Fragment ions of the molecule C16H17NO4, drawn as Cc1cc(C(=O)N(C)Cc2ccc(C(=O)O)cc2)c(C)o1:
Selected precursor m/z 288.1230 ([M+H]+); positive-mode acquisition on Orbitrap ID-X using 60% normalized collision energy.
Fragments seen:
<peaks>
107.0487 100%,
135.0437 37%,
123.0436 18%,
95.0487 6%,
81.0331 6%,
43.0177 5%,
53.0384 4%
</peaks>
